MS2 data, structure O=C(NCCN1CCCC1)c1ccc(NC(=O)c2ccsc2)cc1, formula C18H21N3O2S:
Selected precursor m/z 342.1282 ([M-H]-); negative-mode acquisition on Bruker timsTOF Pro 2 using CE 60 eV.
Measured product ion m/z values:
299.120=0.02
201.025=0.49 <C11H7NOS->
173.035=0.03 <C9H5N2O2->
118.030=0.23 <C7H4NO->
92.050=0.04 <C6H6N->
82.996=1.00 <C4H3S->
Ion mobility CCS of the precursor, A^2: 197.1
